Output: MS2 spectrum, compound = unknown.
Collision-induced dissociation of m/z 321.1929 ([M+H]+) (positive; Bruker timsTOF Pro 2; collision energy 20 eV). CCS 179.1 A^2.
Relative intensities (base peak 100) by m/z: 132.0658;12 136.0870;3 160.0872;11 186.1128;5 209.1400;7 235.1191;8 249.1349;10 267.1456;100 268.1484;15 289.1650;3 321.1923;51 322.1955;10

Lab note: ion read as [M+H]+, so M = 321.1929 - 1.0073 = 320.1856 Da.
10 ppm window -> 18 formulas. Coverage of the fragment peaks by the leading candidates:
C16H24N4O3 +2.4 ppm, 87%
C14H29N2O4P -2.7 ppm, 87%
C15H29ClN2O3 -3.3 ppm, 87%
Fragment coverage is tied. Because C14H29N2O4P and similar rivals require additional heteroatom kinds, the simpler C16H24N4O3 is chosen (+2.4 ppm; RDBE 7).
The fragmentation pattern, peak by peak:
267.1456 C12H19N4O3+, loss of C4H6
249.1349 C12H17N4O2+, loss of C4H8O
235.1191 C11H15N4O2+, loss of C5H10O
209.1400 C10H17N4O+, loss of C6H8O2
186.1128 C9H16NO3+, loss of C7H9N3
160.0872 C9H10N3+, loss of C7H15NO3
132.0658 C5H10NO3+, loss of C11H15N3
Bond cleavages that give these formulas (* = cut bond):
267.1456 *OCC(=O)N1CC(OC)CC1c1nc(C2CC2)n[nH]1
249.1349 *CC(=O)N1CC(OC)CC1c1nc(C2CC2)n[nH]1
235.1191 *C(=O)N1CC(OC)CC1c1nc(C2CC2)n[nH]1
209.1400 *N1CC(OC)CC1c1nc(C2CC2)n[nH]1
Taken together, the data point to COC1CC(c2nc(C3CC3)n[nH]2)N(C(=O)COCC2CC2)C1 (C16H24N4O3).
